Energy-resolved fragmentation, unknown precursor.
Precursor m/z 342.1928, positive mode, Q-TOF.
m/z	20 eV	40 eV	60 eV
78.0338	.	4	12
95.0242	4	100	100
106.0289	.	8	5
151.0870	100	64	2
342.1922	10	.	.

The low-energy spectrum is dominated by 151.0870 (C8H11N2O+), the high-energy spectrum by 95.0242 (C4H3N2O+).
Question: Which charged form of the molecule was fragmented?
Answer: [M+H]+
Question: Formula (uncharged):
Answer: C18H23N5O2
Question: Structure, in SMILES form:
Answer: CC(C)Cn1cc(C(=O)N2CCN(C(=O)c3cccnc3)CC2)cn1
